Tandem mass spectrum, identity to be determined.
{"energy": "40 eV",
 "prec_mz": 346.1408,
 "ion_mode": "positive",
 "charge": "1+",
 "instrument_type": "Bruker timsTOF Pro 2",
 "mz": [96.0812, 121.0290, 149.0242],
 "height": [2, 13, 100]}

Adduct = [M+H]+
Neutral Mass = 345.1325
Precursor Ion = C17H20N3O5+
Formula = C17H19N3O5
Rdbe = 10
Groups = amide; alcohol; benzene ring; piperidine
Smiles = Cc1noc(CC2(O)CCCN(C(=O)c3ccc4c(c3)OCO4)C2)n1
